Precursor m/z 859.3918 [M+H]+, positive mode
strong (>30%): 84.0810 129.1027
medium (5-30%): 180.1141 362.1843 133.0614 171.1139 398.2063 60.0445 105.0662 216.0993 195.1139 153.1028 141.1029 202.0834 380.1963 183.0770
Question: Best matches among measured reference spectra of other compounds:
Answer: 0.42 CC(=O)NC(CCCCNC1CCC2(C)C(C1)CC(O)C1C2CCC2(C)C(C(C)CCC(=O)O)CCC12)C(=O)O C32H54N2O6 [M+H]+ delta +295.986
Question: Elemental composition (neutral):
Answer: C33H54N12O15
Question: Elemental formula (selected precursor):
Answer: C33H55N12O15+
Question: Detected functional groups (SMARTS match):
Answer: carboxylic acid; amide; lactam; alcohol; primary amine
Question: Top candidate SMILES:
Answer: CC(NC(=O)C1CCC(=O)N1)C(=O)NC(CCCCN)C(=O)NC(CO)C(=O)NC(CCC(N)=O)C(=O)NCC(=O)NCC(=O)NC(CO)C(=O)NC(CC(N)=O)C(=O)O
Question: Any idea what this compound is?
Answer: Nonathymulin
Question: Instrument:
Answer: Orbitrap ID-X
Question: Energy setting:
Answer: 45% (normalized)
